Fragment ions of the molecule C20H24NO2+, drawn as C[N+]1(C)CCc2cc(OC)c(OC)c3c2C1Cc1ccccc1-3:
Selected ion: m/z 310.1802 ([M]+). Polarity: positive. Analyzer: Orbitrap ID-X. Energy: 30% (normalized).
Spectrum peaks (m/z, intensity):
58.0650 59
234.1039 11
236.0830 3
250.0987 30
265.1222 100
267.1382 4
310.1801 31
